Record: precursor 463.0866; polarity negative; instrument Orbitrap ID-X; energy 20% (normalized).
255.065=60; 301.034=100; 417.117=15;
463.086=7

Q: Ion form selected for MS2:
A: [M-H]-
Q: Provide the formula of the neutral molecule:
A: C21H20O12
Q: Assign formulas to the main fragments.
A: 301.034 C15H9O7-; 255.065 C15H11O4-
Q: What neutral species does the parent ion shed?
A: C6H10O5 (an anhydrohexose) to 301.034
Q: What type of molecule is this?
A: Flavonoid glycosides
Q: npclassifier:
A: Shikimates and Phenylpropanoids / Flavonoids
Q: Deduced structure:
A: OC1C(CO)OC(Oc2ccc(-c3oc4cc(O)cc(O)c4c(=O)c3O)cc2O)C(O)C1O
Q: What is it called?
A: Spiraeoside
Q: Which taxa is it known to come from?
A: Allium cepa, Filipendula ulmaria, Pseudognaphalium affine, Filipendula vulgaris and 3 more
